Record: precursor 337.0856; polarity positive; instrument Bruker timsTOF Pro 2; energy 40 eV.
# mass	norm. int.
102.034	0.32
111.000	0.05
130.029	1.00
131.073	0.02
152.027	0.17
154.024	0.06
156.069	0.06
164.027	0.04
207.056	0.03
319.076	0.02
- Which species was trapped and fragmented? [M+H]+
- Molecular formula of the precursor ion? C18H14ClN4O+
- State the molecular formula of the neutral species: C18H13ClN4O
- Output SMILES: c1(C(=O)Nc2cnn(-c3ccc(Cl)cc3)c2C)cccc(C#N)c1
- Identity: N-[1-(4-chlorophenyl)-5-methyl-1H-pyrazol-4-yl]-3-cyanobenzamide
